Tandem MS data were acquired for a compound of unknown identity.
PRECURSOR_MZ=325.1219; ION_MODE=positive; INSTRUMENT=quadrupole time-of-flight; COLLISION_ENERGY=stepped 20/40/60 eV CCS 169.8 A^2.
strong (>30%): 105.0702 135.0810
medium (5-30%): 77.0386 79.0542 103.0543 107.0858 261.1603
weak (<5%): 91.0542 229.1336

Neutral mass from [M+H]+: 325.1219 - 1.0073 = 324.1146 Da.
The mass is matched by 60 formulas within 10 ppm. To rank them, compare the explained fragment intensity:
C15H20N2O4S +0.8 ppm, 100%
C10H21ClN6O2S +3.4 ppm, 94%
C14H18FN4O2P -1.6 ppm, 93%
C10H15F3N6O3 -3.5 ppm, 93%
Note: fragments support C15H20N2O4S best. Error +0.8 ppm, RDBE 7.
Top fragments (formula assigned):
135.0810 C9H11O+, loss of C6H10N2O3S
105.0702 C8H9+, loss of C7H12N2O4S
103.0543 C8H7+, loss of C7H14N2O4S
79.0542 C6H7+, loss of C9H14N2O4S
77.0386 C6H5+, loss of C9H16N2O4S; phenyl
Here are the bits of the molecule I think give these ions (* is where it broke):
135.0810 *Cc1cc(C)ccc1OC
105.0702 *Cc1cc(C)ccc1*
103.0543 *Cc1cc(C)ccc1*
Spectrum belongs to 2-{[(2-methoxy-5-methylphenyl)methanesulfonyl]methyl}-5-(propan-2-yl)-1,3,4-oxadiazole (C15H20N2O4S); structure given as COc1ccc(C)cc1CS(=O)(=O)Cc1nnc(C(C)C)o1.
